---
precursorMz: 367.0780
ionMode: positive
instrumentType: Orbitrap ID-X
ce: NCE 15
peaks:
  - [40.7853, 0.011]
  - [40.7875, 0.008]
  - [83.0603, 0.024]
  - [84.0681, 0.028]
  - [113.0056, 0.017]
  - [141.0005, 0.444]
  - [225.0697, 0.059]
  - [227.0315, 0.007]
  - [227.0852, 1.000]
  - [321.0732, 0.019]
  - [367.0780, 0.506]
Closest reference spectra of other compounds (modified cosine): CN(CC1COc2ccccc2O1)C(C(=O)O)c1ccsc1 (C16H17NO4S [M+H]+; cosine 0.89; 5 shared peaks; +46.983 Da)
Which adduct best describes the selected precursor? [M+H]+
State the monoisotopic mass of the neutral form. 366.0708
What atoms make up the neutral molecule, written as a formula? C16H18N2O4S2
Exercise: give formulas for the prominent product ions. 227.0852 C10H15N2O2S+; 225.0697 C10H13N2O2S+; 141.0005 C6H5O2S+
What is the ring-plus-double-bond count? 9
Please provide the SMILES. O=C(O)C(c1ccsc1)N1CCN(S(=O)(=O)c2ccccc2)CC1
